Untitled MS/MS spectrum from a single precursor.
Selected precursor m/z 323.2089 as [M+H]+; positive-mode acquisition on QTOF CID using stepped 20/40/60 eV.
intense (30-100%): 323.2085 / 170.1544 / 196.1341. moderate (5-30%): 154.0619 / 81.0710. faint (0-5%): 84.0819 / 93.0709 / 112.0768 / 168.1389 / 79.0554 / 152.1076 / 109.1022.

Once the [M+H]+ adduct is accounted for, M = 323.2089 - 1.0073 = 322.2016 Da.
We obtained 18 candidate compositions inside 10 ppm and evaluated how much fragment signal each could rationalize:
C9H26N10OS +1.4 ppm, 95%
C16H26N4O3 +3.5 ppm, 100%
C10H27N8O2P +6.7 ppm, 95%
Given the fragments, C16H26N4O3 is the most plausible formula (+3.5 ppm; RDBE 6).
Breaking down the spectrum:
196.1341 C11H18NO2+, loss of C5H9N3O
170.1544 C10H20NO+, loss of C6H7N3O2
154.0619 C6H8N3O2+, loss of C10H19NO
84.0819 C5H10N+, loss of C11H17N3O3; tetrahydropyridinium (piperidine type)
81.0710 C6H9+, loss of C10H18N4O3
Pieces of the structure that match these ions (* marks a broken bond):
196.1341 *C(=O)N1CCCC(C2CCOCC2)C1
170.1544 *N1CCCC(C2CCOCC2)C1
154.0619 *C(=O)Nc1cn(C)nc1OC
84.0819 *C1CCCN(*)C1
Final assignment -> N-(3-methoxy-1-methyl-1H-pyrazol-4-yl)-3-(oxan-4-yl)piperidine-1-carboxamide, C16H26N4O3, COc1nn(C)cc1NC(=O)N1CCCC(C2CCOCC2)C1
